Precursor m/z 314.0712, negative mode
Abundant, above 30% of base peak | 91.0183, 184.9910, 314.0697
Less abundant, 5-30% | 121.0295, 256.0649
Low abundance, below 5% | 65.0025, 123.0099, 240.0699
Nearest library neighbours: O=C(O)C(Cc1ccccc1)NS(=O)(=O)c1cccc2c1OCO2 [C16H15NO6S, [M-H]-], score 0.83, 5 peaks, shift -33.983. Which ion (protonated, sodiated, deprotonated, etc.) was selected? [M-H]-. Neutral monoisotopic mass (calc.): 315.0777. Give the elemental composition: C13H17NO6S. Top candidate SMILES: CCC(C)N(CC(=O)O)S(=O)(=O)c1cccc2c1OCO2. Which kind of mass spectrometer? Bruker timsTOF Pro 2. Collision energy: stepped 20/40/60 eV. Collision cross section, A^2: 162.9.
